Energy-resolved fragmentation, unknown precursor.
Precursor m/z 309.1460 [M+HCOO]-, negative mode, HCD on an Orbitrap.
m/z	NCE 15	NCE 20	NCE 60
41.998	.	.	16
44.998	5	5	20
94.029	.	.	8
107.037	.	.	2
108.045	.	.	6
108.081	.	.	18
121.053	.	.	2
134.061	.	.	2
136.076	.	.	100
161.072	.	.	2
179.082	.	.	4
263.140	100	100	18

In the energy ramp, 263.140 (C14H19N2O3-) starts as the base peak and 136.076 (C8H10NO-) ends as it.
Fragments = 263.140 C14H19N2O3-, 136.076 C8H10NO-, 108.081 C7H10N-, 41.998 CNO-
Formula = C14H20N2O3
Smiles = CC(C)c1cc(C(=O)NC2(C)CCOC2)cc(=O)[nH]1
